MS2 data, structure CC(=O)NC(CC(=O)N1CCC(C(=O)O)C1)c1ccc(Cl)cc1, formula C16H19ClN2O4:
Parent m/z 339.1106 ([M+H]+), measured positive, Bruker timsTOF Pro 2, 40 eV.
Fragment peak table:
- LARGE (> 30 %): 165.011 [C9H6ClO+], 140.027 [C7H7ClN+]
- MEDIUM (5–30 %): 182.037 [C9H9ClNO+], 142.051 [C6H8NO3+], 137.016 [C8H6Cl+], 124.040 [C6H6NO2+], 116.072 [C5H10NO2+], 98.061 [C5H8NO+]
CCS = 182.1
